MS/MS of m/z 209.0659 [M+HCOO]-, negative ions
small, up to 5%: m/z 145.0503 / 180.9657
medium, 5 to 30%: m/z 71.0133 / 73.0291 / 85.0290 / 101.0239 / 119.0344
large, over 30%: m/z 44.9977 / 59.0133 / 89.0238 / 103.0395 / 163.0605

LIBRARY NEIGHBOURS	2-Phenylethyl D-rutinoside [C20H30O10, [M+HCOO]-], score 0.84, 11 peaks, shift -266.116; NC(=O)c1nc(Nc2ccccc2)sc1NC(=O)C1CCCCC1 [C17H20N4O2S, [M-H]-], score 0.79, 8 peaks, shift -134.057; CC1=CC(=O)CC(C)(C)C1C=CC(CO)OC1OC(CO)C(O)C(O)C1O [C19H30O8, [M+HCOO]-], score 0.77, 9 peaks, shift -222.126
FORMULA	C6H12O5
NEUTRAL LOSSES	CH2O2 (formic acid from the adduct) to 163.0605
CLASS	Organooxygen compounds / Carbohydrates and carbohydrate conjugates
SMILES	CC1OC(O)C(O)C(O)C1O
NAME	alpha-L-Rhamnose
INSTRUMENT	Orbitrap ID-X
COLLISION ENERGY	15% (normalized)
